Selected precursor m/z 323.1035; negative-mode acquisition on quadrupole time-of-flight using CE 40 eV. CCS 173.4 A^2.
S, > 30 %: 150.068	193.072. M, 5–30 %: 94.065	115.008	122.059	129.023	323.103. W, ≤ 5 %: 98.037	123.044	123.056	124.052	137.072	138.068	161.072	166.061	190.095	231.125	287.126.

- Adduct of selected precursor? [M-H]-
- Which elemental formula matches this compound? C13H17ClN6O2
- Output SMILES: Cc1c(Cl)c(C(=O)N2CCCCC2c2nc(=O)[nH][nH]2)nn1C
